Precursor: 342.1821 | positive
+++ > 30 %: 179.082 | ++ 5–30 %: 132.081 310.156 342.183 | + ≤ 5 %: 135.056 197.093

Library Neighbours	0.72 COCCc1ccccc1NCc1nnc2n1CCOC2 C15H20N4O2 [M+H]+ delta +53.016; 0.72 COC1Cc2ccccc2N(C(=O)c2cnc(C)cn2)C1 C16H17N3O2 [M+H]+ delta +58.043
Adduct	[M+H]+
Formula	C19H23N3O3
Fragments	310.156 C18H20N3O2+; 179.082 C9H11N2O2+; 132.081 C9H10N+
Smiles	COC1(c2ccccc2)CN(C(=O)c2n[nH]c3c2CC(C)OC3C)C1
Instrument	Bruker timsTOF Pro 2
Collision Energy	20 eV
Ccs	185.6
